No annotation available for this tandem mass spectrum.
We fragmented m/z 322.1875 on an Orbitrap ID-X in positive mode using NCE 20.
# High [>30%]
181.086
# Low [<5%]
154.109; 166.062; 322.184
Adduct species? [M+H]+
exact_mass_neutral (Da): 321.1801
Which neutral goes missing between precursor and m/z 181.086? C5H11N5
What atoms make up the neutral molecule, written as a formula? C15H23N5O3
What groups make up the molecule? methoxy; benzene ring
Annotation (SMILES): CCCCn1nnnc1NCc1ccc(OC)c(OC)c1OC
State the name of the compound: 1-butyl-N-(2,3,4-trimethoxybenzyl)-1H-tetrazol-5-amine
